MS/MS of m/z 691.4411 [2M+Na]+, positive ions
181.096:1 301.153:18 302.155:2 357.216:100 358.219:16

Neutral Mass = 334.2256
Formula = C19H30N2O3
Fragments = 357.216 C19H30N2NaO3+; 301.153 C15H22N2NaO3+
Groups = urea; benzene ring
Smiles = Cc1ccc(CNC(=O)N(C)CC2CCOC2)c(OC(C)(C)C)c1
Instrument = Bruker timsTOF Pro 2
Collision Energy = 40 eV
Ccs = 262.8
